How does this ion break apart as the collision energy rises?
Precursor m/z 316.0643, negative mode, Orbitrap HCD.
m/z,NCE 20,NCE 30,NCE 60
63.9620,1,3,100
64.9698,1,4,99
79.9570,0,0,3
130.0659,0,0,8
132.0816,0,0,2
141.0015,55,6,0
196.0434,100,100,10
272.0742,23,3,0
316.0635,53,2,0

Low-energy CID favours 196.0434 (C9H10NO2S-), whereas high-energy CID favours 63.9620 (O2S-).
ADDUCT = [M-H]-
FRAGMENTS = 272.0742 C15H14NO2S-, 196.0434 C9H10NO2S-, 141.0015 C6H5O2S-, 64.9698 HO2S-, 63.9620 O2S-
FORMULA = C16H15NO4S
SMILES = O=C(O)c1cccc(S(=O)(=O)N2CCc3ccccc3C2)c1
